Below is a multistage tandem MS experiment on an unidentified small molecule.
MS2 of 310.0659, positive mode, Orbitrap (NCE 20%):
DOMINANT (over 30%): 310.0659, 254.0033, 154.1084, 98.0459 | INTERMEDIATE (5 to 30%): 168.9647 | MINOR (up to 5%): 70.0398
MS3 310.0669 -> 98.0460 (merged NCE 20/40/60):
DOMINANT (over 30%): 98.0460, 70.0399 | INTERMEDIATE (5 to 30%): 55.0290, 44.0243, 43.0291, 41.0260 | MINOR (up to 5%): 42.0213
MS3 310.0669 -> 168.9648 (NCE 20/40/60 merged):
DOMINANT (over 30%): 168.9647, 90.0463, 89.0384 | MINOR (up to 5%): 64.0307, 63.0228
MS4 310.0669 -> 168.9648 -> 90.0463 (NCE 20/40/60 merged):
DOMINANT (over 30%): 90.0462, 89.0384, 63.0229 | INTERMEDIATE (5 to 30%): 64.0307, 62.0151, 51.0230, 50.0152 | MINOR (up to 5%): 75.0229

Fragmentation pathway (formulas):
C12H17BrN5+ -(C10H13Br)-> C2H4N5+
C12H17BrN5+ -(C5H11N5)-> C7H6Br+ -(Br)-> C7H6+
ADDUCT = [M+H]+
FORMULA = C12H16BrN5
SMILES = CCCCn1nnc(NCc2ccc(Br)cc2)n1
NAME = N-(4-bromobenzyl)-2-butyl-2H-tetrazol-5-amine
